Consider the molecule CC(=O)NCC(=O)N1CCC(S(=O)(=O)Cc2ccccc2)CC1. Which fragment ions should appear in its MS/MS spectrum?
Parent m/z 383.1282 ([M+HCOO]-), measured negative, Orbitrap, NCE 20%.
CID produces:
- BIG PEAKS, >30%: 44.998,155.016
- MID-SIZE PEAKS, 5-30%: 337.122 [C16H21N2O4S-]
- SMALL PEAKS, <5%: 63.962 [O2S-]
